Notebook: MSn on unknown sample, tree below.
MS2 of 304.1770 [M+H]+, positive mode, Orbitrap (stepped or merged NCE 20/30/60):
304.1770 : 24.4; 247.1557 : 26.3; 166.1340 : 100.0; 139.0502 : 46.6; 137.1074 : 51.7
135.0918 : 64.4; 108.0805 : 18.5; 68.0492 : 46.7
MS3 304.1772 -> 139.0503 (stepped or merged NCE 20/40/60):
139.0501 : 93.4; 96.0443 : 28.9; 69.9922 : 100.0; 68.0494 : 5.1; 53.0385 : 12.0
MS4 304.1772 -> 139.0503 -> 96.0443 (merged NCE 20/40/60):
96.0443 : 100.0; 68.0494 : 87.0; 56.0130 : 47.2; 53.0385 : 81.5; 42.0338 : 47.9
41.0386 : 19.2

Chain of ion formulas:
C15H22N5O2+ -(C9H15N3)-> C6H7N2O2+ -(CHNO)-> C5H6NO+
Chemical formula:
C15H21N5O2
Structure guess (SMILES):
Cc1nc(NC(=O)N(C)Cc2cnc(C(C)C)nc2)oc1C
Give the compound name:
3-(4,5-dimethyl-1,3-oxazol-2-yl)-1-methyl-1-{[2-(propan-2-yl)pyrimidin-5-yl]methyl}urea
